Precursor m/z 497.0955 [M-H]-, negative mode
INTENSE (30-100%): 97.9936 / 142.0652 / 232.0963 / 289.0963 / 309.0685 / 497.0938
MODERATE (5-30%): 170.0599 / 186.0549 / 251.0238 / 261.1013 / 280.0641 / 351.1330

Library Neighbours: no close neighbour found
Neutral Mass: 498.1032
Candidate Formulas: C26H25Cl2N2O2P (-0.6 ppm), C23H22N4O5S2 (-0.8 ppm), C24H15FN8O2S (+1.0 ppm), C22H17F2N6O4P (+2.2 ppm), C27H19F4O3P (+4.0 ppm); 260 CHNOPSFCl formulas within 5 ppm
Formula: C23H22N4O5S2
Precursor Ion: C23H21N4O5S2-
Smiles: CCOC(=O)C1(C)C=C(Nc2ccc(S(=O)(=O)Nc3nccs3)cc2)C(=O)N1c1ccccc1
Name: ethyl 2-methyl-5-oxo-1-phenyl-4-[4-(1,3-thiazol-2-ylsulfamoyl)anilino]pyrrole-2-carboxylate
Instrument: Orbitrap ID-X
Collision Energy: NCE 20/45/60 merged
